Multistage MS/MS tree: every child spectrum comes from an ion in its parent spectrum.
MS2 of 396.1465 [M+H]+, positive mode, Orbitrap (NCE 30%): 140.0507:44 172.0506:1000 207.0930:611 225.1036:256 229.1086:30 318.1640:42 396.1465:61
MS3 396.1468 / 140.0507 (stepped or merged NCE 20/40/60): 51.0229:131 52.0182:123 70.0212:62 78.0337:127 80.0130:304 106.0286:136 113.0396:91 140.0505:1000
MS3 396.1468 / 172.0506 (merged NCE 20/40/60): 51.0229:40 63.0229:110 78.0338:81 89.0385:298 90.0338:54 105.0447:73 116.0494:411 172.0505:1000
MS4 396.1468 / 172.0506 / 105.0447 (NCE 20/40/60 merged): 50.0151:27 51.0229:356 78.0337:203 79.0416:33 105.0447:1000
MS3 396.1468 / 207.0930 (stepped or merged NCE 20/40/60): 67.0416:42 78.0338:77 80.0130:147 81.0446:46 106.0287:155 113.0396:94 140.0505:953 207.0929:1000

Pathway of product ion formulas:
C20H19FN5O3+, minus C13H12N4O2 gives C7H7FNO+
C20H19FN5O3+, minus C11H13FN2O2 gives C9H6N3O+
C20H19FN5O3+, minus C9H7N3O2 gives C11H12FN2O+
Q: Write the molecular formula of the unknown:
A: C20H18FN5O3
Q: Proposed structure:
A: COc1ccc(C2=NOC(CNC(=O)c3cn[nH]c3-c3ccncc3)C2)cc1F
